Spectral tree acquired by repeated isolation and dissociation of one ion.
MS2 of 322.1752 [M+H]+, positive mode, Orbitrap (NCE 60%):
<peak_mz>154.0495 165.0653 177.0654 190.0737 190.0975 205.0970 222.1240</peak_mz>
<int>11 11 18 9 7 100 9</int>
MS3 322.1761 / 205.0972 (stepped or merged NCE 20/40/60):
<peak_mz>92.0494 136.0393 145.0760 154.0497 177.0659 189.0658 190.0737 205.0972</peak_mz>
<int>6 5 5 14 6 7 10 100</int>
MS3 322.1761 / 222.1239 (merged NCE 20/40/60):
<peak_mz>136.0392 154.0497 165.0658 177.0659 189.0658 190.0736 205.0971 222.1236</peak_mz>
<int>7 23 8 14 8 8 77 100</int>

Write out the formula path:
C16H24N3O4+, minus C5H11NO2 gives C11H13N2O2+
C16H24N3O4+, minus C5H8O2 gives C11H16N3O2+
formula	C16H23N3O4
smiles	COC(=O)c1ccc(N2CCC(NC(=O)OC(C)(C)C)C2)nc1
